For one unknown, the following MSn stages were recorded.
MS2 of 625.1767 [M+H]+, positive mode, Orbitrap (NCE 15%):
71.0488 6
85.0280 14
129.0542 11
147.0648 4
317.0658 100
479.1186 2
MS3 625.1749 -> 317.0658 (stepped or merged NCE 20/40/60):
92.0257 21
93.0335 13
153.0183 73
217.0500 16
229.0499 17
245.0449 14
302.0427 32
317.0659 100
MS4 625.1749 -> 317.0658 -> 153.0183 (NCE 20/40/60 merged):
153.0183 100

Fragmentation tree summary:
C28H33O16+ -(C12H20O9)-> C16H13O7+ -(C9H8O3)-> C7H5O4+
1. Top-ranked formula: C28H32O16
2. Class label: Phenylpropanoids and polyketides > Flavonoids > Flavonoid glycosides
3. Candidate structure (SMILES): COc1cc(-c2oc3cc(O)cc(O)c3c(=O)c2OC2OC(COC3OC(C)C(O)C(O)C3O)C(O)C(O)C2O)ccc1O
4. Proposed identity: Narcissoside
